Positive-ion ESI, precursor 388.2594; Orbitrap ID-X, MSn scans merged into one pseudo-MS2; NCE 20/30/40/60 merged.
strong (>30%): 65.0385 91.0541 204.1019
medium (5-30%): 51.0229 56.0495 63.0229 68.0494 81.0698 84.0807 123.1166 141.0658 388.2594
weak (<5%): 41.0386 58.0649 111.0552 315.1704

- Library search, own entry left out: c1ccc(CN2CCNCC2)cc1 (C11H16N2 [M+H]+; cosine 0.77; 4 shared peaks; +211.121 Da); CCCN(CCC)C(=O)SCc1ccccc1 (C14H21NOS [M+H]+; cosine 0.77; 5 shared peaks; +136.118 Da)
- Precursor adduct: [M+H]+
- Formula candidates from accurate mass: C22H33N3O3 (-0.2 ppm), C13H35FN7O3P (-0.5 ppm), C16H34N7O2P (+2.5 ppm), C12H34FN9O2S (-4.9 ppm); 18 CHNOPSFCl formulas within 5 ppm
- Chemical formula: C22H33N3O3
- Write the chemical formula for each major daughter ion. 204.1019 C12H14NO2+; 123.1166 C9H15+; 91.0541 C7H7+; 84.0807 C5H10N+; 81.0698 C6H9+; 68.0494 C4H6N+; 65.0385 C5H5+; 56.0495 C3H6N+
- Key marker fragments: 91.0541 = benzyl/tropylium; 84.0807 = tetrahydropyridinium (piperidine type)
- What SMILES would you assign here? CC1OCC(=O)N(Cc2ccccc2)C1C(=O)NC1CC(C)(C)NC(C)(C)C1
